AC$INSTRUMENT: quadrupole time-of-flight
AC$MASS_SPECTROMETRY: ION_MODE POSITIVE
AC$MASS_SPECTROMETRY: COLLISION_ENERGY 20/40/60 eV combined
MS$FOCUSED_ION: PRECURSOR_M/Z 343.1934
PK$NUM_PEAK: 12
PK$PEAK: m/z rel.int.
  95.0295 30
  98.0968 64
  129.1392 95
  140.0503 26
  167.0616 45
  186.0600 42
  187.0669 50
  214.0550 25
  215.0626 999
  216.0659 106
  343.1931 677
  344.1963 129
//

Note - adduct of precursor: [M+H]+. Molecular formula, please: C19H23FN4O. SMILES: CNCC1CCCN(C(=O)c2cccnc2Nc2cccc(F)c2)C1.
